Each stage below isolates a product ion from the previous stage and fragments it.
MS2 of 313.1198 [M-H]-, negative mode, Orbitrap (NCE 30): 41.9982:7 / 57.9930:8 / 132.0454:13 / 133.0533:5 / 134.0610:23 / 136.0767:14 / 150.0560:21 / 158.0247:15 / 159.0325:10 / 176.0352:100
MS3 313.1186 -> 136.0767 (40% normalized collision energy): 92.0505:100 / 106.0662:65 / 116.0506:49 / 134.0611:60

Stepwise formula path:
C17H17N2O4- -(C9H7NO3)-> C8H10NO-
Empirical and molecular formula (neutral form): C17H18N2O4
What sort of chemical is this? Benzene and substituted derivatives / Phenylacetamides
Exam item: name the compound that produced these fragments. HPOB
Give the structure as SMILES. C(=O)(Cc1ccc(C(=O)NO)cc1)N(CCO)c1ccccc1
